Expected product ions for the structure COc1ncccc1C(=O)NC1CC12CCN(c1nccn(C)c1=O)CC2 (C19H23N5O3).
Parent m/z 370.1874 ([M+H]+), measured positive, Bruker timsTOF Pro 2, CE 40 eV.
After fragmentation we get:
78.0344 60 C5H4N+
80.0502 40 C5H6N+
111.0559 32 C5H7N2O+
126.0664 53 C5H8N3O+
136.0398 999 C7H6NO2+
138.0666 282 C6H8N3O+
218.1293 63 C12H16N3O+
CCS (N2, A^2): 184.1
